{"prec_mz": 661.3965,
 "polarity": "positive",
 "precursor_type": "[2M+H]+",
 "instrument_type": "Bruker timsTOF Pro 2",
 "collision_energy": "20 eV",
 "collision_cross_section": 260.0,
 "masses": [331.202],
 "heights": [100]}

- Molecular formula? C19H26N2O3
- Major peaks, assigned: 331.202 C19H27N2O3+
